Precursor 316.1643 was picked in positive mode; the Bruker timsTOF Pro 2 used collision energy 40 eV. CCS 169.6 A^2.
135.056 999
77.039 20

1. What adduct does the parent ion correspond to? [M+H]+
2. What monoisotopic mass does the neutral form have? 315.1558
3. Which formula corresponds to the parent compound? C15H20F3N3O
4. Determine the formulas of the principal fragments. 135.056 C7H7N2O+
5. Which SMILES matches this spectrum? O=C(NCC1CCCCC1C(F)(F)F)c1cc2n(n1)CCC2
